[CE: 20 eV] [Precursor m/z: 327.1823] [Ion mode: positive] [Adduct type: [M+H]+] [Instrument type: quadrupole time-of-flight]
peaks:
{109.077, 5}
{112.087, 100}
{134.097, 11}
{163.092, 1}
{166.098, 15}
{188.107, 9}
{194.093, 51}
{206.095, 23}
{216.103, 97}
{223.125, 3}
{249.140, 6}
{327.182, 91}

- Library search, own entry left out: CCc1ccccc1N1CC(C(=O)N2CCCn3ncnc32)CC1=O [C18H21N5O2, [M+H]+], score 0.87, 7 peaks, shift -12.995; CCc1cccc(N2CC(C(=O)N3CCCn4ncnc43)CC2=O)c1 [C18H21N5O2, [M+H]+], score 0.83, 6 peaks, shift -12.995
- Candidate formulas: C18H22N4O2 (+2.3 ppm), C10H26N6O4S (+4.3 ppm), C11H19FN10O (+7.0 ppm), C11H27FN6S2 (+8.5 ppm); 33 CHNOPSFCl formulas within 10 ppm
- What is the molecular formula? C18H22N4O2
- Major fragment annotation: 216.103 C13H14NO2+; 194.093 C9H12N3O2+; 112.087 C5H10N3+
- Substructures: amide; lactam; benzene ring; pyrazole
- What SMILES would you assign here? Cc1cccc(N2CC(C(=O)Nc3[nH]nc(C)c3C)CC2=O)c1C
